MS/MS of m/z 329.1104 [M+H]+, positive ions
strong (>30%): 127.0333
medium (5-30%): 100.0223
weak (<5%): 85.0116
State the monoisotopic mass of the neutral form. 328.1028
Formulas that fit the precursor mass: C13H20N4O2S2 (+1.1 ppm), C7H17ClF4N6O2 (-2.0 ppm), C12H16N4O7 (+3.7 ppm), C10H18F2N4O4S (+4.4 ppm), C7H16F4N4O6 (+7.7 ppm); 73 CHNOPSFCl formulas within 10 ppm
What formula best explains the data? C13H20N4O2S2
Formula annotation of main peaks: 127.0333 C5H7N2S+
Key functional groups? sulfonamide; imidazole; thiazole
In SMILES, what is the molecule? CC(C)Cn1cnc(S(=O)(=O)Nc2ncc(C(C)C)s2)c1
Which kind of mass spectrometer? Bruker timsTOF Pro 2
Energy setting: 60 eV
CCS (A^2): 179.6
